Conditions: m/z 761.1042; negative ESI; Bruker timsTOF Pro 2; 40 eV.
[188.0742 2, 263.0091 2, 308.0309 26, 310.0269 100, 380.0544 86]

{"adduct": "[2M-H]-", "neutral_mass": "381.0576", "formula": "C17H20BrNO4", "smiles": "O=C(O)CCN(Cc1cccc(Br)c1)C(=O)C1CC2CCC1O2"}
